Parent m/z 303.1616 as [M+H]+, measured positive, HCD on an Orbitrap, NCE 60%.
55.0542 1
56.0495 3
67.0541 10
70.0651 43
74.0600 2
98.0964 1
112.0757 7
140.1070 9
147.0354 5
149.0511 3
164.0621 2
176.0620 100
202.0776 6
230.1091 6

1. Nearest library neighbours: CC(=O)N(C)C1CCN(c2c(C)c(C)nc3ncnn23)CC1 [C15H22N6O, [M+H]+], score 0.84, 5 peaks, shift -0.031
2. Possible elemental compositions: C16H19FN4O (+0.1 ppm), C8H21ClF2N8 (-0.8 ppm), C15H26O4S (-2.8 ppm); 11 CHNOPSFCl formulas within 5 ppm
3. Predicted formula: C16H19FN4O
4. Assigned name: N-[1-(7-fluoroquinazolin-4-yl)piperidin-4-yl]-N-methylacetamide
5. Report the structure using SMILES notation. CC(=O)N(C)C1CCN(c2ncnc3cc(F)ccc23)CC1
